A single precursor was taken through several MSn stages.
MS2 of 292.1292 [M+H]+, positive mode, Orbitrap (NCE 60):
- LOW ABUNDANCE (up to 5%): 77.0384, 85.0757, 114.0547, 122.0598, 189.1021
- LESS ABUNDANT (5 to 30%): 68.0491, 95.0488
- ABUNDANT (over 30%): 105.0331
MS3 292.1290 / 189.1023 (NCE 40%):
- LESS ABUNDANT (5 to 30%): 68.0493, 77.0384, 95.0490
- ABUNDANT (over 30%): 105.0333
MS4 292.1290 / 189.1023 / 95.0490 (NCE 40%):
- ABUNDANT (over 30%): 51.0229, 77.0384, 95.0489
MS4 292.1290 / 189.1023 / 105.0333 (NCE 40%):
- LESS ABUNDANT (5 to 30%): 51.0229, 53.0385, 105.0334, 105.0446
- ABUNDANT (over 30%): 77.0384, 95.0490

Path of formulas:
C14H18N3O4+, minus C3H5NO3 gives C11H13N2O+, minus C4H8N2 gives C7H5O+
Candidate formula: C14H17N3O4
Library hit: Danegaptide
Predicted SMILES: NCC(=O)N1CC(NC(=O)c2ccccc2)CC1C(=O)O
